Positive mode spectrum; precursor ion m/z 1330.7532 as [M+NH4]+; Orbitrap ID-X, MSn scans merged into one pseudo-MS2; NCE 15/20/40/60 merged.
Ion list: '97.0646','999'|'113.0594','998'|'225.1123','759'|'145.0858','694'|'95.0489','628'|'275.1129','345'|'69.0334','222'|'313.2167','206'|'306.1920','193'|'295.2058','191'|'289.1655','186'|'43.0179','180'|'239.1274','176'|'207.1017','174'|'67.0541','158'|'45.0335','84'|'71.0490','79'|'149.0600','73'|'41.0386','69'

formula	C67H108O25
class	Lipids and lipid-like molecules > Steroids and steroid derivatives > Steroidal glycosides
groups	ester; ketone; alcohol; methoxy; glycoside; steroid-type tetracycle
smiles	O1C(OC2C(C)OC(OC3C(C)OC(OC4CCC5(C)C(=CCC6C5CC(OC(=O)C(C)=CC)C5(C)C(C(C)=O)CCC65O)C4)CC3OC)CC2OC)CC(OC)C(OC2CC(OC)C(OC3CC(OC)C(OC4OC(CO)C(O)C(O)C4O)C(C)O3)C(C)O2)C1C
